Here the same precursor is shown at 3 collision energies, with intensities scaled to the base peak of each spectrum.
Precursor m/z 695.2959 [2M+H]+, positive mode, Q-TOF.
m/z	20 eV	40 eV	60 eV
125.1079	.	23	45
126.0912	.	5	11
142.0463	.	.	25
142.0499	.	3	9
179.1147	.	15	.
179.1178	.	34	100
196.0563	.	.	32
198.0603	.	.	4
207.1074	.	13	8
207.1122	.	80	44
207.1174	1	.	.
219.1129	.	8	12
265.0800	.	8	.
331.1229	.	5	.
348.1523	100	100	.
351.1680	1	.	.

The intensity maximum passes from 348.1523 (C18H20F2N3O2+) at low energy to 179.1178 (C10H15N2O+) at high energy.
Formula: C18H19F2N3O2
Smiles: O=C1CC(c2nc(CC3CCCC3)no2)CN1c1c(F)cccc1F
